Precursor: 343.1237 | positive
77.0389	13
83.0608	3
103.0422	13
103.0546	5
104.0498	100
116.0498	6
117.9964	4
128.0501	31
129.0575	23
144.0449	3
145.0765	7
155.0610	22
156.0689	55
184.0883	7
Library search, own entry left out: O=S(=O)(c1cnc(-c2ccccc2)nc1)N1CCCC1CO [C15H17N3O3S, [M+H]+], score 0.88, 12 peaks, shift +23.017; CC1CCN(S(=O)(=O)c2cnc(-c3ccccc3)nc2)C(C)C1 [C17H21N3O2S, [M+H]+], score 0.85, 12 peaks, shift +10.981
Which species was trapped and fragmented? [M+H]+
Which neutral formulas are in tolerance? C25H14N2 (+2.1 ppm), C9H20ClFN8OS (+3.2 ppm), C17H18N4O2S (+4.0 ppm); 77 CHNOPSFCl formulas within 10 ppm
Which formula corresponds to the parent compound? C17H18N4O2S
What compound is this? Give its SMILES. CN(C(C)(C#N)C1CC1)S(=O)(=O)c1cnc(-c2ccccc2)nc1
Instrument: Bruker timsTOF Pro 2
Energy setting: 60 eV
